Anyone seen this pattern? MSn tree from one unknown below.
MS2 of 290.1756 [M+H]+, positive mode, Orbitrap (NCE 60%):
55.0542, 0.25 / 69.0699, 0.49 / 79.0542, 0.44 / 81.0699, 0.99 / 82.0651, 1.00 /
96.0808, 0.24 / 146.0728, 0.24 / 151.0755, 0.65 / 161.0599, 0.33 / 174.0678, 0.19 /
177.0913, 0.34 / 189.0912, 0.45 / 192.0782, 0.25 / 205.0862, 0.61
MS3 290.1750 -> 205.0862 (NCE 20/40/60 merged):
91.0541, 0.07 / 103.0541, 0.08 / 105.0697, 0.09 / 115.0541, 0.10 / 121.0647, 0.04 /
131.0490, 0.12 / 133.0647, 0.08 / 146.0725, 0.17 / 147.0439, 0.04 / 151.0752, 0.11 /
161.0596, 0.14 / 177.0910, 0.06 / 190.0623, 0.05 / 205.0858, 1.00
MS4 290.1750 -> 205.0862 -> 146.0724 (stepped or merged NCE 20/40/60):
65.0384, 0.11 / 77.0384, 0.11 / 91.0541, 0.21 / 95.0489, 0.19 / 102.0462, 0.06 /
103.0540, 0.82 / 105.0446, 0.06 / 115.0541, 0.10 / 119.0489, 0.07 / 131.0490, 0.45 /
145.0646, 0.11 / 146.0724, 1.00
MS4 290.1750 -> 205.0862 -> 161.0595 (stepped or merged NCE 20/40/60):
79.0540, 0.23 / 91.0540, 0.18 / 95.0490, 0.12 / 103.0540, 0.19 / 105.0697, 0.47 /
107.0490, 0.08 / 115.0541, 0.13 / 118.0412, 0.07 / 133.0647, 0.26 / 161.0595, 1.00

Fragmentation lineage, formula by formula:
C17H24NO3+ -(C5H11N)-> C12H13O3+ -(C2H3O2)-> C10H10O+
C17H24NO3+ -(C5H11N)-> C12H13O3+ -(C2H4O)-> C10H9O2+
{"formula": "C17H23NO3", "smiles": "COc1cc2c(cc1OC)C(=O)C(CC1CCNCC1)C2"}
